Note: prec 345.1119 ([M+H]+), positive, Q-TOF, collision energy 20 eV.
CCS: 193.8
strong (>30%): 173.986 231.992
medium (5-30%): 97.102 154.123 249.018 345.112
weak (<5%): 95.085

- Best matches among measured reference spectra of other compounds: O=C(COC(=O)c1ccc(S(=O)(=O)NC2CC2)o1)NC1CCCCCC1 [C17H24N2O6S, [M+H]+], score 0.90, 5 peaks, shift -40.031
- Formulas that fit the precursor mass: C14H20N2O6S (+1.2 ppm), C15H22ClN2O3P (-3.0 ppm), C17H25ClOS2 (+3.2 ppm), C9H21ClN6O4S (+3.7 ppm); 93 CHNOPSFCl formulas within 10 ppm
- Neutral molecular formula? C14H20N2O6S
- Parent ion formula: C14H21N2O6S+
- Key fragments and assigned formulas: 249.018 C7H9N2O6S+, 231.992 C7H6NO6S+, 173.986 C5H4NO4S+, 154.123 C9H16NO+, 97.102 C7H13+
- Which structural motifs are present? ester; amide; sulfonamide; furan
- Structure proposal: CC1CCC(NC(=O)COC(=O)c2ccc(S(N)(=O)=O)o2)CC1
